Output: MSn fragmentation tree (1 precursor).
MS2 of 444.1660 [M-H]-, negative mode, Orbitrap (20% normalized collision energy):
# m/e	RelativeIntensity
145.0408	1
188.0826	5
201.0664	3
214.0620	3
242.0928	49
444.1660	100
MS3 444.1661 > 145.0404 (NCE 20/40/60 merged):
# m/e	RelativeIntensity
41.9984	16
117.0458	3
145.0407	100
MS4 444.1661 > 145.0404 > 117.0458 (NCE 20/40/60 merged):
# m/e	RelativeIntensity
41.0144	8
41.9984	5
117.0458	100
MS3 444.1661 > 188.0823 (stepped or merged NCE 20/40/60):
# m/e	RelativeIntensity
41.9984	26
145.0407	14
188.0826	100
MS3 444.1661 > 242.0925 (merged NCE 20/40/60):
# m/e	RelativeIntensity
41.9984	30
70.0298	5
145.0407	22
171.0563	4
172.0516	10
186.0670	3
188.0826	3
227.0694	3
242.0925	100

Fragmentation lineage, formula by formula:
C24H22N5O4- -(C16H17N3O3)-> C8H5N2O- -(CO)-> C7H5N2-
C24H22N5O4- -(C14H12N2O3)-> C10H10N3O-
C24H22N5O4- -(C11H10N2O2)-> C13H12N3O2-
formula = C24H23N5O4
class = Diazanaphthalenes / Benzodiazines
name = Fumiquinazoline a
smiles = CC1NC2N(C1=O)c1ccccc1C2(O)CC1C(=O)NC(C)c2nc3ccccc3c(=O)n21
main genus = Aspergillus
